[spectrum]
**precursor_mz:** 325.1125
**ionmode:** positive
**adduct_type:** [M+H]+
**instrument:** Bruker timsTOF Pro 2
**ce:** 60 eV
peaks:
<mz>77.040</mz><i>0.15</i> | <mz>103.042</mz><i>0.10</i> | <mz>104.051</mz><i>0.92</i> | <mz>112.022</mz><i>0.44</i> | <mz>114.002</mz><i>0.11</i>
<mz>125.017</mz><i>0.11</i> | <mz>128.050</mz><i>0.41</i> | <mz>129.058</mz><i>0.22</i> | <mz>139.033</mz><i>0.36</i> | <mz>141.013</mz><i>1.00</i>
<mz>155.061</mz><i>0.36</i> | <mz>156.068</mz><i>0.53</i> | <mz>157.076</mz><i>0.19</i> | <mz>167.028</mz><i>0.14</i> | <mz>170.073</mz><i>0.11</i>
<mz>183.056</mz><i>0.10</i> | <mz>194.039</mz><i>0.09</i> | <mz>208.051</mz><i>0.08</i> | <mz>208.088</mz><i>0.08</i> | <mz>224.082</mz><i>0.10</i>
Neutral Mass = 324.1045
Precursor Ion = C17H17N4OS+
Fragments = 156.068 C10H8N2+, 141.013 C5H5N2OS+, 112.022 C5H6NS+
Diagnostic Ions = 77.040 = phenyl
Formula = C17H16N4OS
Rdbe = 12
Groups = amide, benzene ring, thiazole, pyrimidine
Smiles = c1(-c2ncc(C(=O)N(CC)c3nc(C)cs3)cn2)ccccc1
Name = N-ethyl-N-(4-methyl-1,3-thiazol-2-yl)-2-phenylpyrimidine-5-carboxamide
